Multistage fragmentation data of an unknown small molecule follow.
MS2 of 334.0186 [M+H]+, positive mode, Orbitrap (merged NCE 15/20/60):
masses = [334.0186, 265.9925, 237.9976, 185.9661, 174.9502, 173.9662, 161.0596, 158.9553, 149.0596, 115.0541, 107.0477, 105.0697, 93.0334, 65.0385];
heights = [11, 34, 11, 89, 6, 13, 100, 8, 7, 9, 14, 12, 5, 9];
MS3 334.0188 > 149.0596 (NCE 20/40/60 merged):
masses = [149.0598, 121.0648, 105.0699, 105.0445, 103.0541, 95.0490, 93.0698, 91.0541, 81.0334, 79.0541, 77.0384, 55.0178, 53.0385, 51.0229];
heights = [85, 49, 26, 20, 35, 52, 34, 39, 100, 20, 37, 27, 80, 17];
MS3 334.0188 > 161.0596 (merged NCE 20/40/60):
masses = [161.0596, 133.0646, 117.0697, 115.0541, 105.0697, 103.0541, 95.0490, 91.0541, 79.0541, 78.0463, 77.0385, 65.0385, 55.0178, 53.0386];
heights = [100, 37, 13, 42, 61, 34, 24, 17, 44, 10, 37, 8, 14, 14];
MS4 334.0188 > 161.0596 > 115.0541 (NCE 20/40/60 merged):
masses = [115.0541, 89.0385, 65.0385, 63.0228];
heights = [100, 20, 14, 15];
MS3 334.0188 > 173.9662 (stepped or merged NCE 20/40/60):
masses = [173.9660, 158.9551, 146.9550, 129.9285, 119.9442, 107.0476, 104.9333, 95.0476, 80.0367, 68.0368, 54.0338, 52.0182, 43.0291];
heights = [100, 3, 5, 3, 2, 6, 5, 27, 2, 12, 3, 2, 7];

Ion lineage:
C14H13BrN3O2+ -(C5H4BrN3)-> C9H9O2+
C14H13BrN3O2+ -(C4H4BrN3)-> C10H9O2+ -(CH2O2)-> C9H7+
C14H13BrN3O2+ -(C10H8O2)-> C4H5BrN3+
Q: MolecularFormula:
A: C14H12BrN3O2
Q: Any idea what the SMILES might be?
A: Brc1cnc(NCC(c2ccco2)c2ccco2)nc1
